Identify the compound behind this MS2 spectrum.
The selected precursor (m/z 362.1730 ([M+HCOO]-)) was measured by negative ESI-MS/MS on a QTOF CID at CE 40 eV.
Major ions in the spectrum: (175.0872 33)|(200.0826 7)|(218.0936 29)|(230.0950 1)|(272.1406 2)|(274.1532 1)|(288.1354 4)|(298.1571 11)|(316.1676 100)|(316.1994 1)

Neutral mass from [M+HCOO]-: 362.1730 - 44.9982 = 317.1748 Da.
formula_candidates=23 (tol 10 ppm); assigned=C17H23N3O3; error=+2.7 ppm; rdbe=8
Working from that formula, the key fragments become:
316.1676 C17H22N3O3-, loss of formic acid from the adduct (CH2O2)
298.1571 C17H20N3O2-, loss of CH4O3
218.0936 C11H12N3O2-, loss of C7H12O3
200.0826 C11H10N3O-, loss of C7H14O4
175.0872 C10H11N2O-, loss of C8H13NO4
These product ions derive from CN1CCC(=O)Nc2cc(C(=O)NCC3CCCC3O)ccc21, molecular formula C17H23N3O3.
Record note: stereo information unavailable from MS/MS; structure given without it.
